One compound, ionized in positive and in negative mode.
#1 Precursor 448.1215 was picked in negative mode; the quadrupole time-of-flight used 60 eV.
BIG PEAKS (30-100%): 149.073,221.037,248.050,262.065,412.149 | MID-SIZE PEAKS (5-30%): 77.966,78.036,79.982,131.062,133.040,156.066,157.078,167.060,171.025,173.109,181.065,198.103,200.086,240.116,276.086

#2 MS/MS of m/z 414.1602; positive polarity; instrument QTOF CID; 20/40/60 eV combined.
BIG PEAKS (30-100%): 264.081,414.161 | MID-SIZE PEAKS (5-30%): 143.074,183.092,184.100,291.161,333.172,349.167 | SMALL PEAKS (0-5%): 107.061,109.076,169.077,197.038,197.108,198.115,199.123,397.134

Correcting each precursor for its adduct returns 413.1521 from 448.1215 as [M+Cl]-, 413.1529 from 414.1602 as [M+H]+.
Formula	C20H23N5O3S
Fragments	from the [M+Cl]- precursor, 412.149 C20H22N5O3S-, 248.050 C11H10N3O2S-, 131.062 C8H7N2-, 79.982 H2NO2S-, 77.966 NO2S-
Smiles	Cc1nn(-c2ccc(S(N)(=O)=O)cc2)c(C)c1CCC(=O)NCc1ccncc1
